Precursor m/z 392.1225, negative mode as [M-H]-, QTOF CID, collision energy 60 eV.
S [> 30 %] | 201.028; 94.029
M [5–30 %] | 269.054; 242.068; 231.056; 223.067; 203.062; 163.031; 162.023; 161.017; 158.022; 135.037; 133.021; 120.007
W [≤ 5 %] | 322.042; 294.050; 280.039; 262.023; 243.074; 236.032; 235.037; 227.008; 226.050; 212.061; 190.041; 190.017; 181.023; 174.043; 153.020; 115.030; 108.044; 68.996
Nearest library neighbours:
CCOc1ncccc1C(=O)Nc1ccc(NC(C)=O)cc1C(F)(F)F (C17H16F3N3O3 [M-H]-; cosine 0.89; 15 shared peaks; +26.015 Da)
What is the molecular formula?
C19H18F3N3O3
Top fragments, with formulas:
294.050 C13H7F3N3O2-; 269.054 C12H8F3N2O2-; 243.074 C14H9F2N2-; 242.068 C11H9F3N2O-; 203.062 C11H8FN2O-; 201.028 C8H4F3N2O-; 158.022 C7H3F3N-; 94.029 C5H4NO-
2D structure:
CCOc1ncccc1C(=O)Nc1ccc(NC(=O)C2CC2)cc1C(F)(F)F
